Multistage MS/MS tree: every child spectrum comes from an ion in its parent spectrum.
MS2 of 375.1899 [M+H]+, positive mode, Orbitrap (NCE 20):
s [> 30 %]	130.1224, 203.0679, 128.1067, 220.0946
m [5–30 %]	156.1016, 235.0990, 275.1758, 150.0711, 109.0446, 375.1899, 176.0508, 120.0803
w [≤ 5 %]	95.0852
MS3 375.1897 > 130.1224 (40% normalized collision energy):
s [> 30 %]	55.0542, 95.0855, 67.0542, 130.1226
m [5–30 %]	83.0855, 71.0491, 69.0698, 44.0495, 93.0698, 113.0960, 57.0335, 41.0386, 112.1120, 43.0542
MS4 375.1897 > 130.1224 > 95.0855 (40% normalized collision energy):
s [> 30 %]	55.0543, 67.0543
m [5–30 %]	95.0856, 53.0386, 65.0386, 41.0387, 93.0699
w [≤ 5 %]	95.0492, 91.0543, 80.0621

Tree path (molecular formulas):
C18H26F3N2O3+ -(C11H10F3NO2)-> C7H16NO+ -(H5NO)-> C7H11+
MolecularFormula: C18H25F3N2O3. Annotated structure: CC(CC1CCOC1)NC(=O)NCc1ccc(COCC(F)(F)F)cc1.
